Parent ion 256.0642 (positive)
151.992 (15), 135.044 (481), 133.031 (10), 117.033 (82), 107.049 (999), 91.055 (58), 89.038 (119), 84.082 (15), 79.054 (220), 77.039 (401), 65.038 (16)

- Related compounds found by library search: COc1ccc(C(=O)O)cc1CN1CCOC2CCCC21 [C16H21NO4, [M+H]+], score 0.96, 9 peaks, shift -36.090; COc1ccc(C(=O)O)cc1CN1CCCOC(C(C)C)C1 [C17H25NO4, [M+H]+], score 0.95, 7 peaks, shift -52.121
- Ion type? [M+H-H2O]+
- Formula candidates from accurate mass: C11H15NO5S (+1.4 ppm), C9H17F2NO2S2 (+2.2 ppm), C8H16FNO6S (-2.7 ppm), C12H8FN5O2 (+4.7 ppm), C12H16FNOS2 (+6.4 ppm); 31 CHNOPSFCl formulas within 10 ppm
- What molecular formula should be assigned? C11H15NO5S
- Major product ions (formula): 135.044 C8H7O2+; 107.049 C7H7O+; 77.039 C6H5+
- Are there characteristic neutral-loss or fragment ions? 77.039 = phenyl
- Can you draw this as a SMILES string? Cc1ccc(C(=O)O)cc1S(=O)(=O)NCC(C)O
- MS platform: Bruker timsTOF Pro 2
- CE: 40 eV
- CCS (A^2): 155.5
